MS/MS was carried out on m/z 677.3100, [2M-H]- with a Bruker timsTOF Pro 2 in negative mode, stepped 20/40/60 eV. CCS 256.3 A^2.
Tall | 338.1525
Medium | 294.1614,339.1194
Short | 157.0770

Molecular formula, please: C19H21N3O3. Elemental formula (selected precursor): C38H41N6O6-. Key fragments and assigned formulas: 338.1525 C19H20N3O3-, 294.1614 C18H20N3O-, 157.0770 C10H9N2-. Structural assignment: Cc1ccn(-c2ccc(C(=O)N3CC4CCC3C(C(=O)O)C4)cc2)n1. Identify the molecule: 2-[4-(3-methyl-1H-pyrazol-1-yl)benzoyl]-2-azabicyclo[2.2.2]octane-6-carboxylic acid.
